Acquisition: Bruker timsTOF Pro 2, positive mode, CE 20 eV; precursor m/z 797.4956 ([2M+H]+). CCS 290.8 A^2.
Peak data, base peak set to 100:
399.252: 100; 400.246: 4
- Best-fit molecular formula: C21H30N6O2
- Which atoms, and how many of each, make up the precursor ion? C42H61N12O4+
